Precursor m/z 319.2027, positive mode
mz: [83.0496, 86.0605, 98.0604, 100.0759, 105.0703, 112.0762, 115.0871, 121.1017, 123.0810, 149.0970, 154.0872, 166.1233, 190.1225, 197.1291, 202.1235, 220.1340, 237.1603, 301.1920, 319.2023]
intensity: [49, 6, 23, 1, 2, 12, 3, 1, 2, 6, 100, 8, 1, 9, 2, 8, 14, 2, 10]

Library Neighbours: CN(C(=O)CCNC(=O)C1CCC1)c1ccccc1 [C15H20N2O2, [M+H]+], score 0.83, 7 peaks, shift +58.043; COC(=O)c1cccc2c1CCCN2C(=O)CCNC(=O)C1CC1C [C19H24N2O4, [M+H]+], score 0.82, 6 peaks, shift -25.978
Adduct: [M+H]+
Formula: C18H26N2O3
Fragments: 237.1603 C13H21N2O2+, 154.0872 C8H12NO2+, 112.0762 C6H10NO+, 98.0604 C5H8NO+, 83.0496 C5H7O+
Smiles: Cc1cc(C)cc(OCCNC(=O)CCNC(=O)C2CC2C)c1
Instrument: Bruker timsTOF Pro 2
Collision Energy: 20/40/60 eV combined
Ccs: 189.1
